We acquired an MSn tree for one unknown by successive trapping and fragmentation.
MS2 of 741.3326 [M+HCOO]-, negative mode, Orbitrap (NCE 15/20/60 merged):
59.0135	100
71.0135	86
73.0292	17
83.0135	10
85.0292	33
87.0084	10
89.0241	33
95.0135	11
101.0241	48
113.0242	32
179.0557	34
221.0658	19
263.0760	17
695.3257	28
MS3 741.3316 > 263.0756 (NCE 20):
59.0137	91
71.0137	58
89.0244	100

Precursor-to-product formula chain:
C36H53O16- -(C26H38O8)-> C10H15O8-
What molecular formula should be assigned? C35H52O14. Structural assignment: C1C2=CCC3C(CCC4(C)C(C5=CC(=O)OC5)CCC34O)C2(C)CCC1OC1OC(CO)C(O)C(O)C1OC1OC(CO)C(O)C(O)C1O. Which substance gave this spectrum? Xysmalorin. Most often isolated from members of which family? Apocynaceae.
